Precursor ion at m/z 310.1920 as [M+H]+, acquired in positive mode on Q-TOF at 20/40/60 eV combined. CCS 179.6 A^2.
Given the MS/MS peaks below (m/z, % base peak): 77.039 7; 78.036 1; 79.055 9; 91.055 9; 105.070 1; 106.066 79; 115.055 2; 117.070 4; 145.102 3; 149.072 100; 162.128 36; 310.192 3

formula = C19H23N3O
name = 3-benzyl-N-[(3-methylpyridin-2-yl)methyl]pyrrolidine-1-carboxamide
smiles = Cc1cccnc1CNC(=O)N1CCC(Cc2ccccc2)C1
